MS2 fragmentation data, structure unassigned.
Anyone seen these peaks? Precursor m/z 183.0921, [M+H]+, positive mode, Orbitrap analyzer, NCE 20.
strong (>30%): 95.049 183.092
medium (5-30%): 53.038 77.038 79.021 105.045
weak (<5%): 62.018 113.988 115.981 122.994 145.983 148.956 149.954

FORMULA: C12H10N2
CLASS: Organoheterocyclic compounds > Azobenzenes
SMILES: c1ccc(N=Nc2ccccc2)cc1
NAME: azobenzene
